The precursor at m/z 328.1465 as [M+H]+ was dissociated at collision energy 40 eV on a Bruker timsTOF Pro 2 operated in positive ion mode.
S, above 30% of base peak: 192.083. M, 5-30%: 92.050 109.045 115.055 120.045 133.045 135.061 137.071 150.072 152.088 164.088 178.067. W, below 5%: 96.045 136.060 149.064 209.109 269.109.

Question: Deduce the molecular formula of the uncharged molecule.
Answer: C18H18FN3O2
Question: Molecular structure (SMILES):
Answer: CN1C(=O)CC(NC(=O)Cc2cccnc2)C1c1ccc(F)cc1
